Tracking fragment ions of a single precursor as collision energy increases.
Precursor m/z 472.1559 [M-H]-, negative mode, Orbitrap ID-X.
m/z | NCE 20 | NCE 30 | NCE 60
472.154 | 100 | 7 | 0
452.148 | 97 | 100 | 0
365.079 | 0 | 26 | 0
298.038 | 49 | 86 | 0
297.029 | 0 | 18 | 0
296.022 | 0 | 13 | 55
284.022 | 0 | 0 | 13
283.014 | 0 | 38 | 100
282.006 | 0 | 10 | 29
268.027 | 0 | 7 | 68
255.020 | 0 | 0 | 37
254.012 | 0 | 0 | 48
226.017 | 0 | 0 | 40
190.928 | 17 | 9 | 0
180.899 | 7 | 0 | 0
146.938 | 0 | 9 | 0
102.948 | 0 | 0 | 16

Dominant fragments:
452.148 C23H23ClN5O3-, 365.079 C19H14ClN4O2-, 282.006 C14H5ClN3O2-
Formula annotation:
C23H25ClFN5O3
What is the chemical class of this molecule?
Organic acids and derivatives > Carboxylic acids and derivatives > Amino acids, peptides, and analogues
Structure, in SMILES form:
CNC(=O)CN1CCC(Oc2cc3c(Nc4cccc(Cl)c4F)ncnc3cc2OC)CC1
Identify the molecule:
Sapitinib
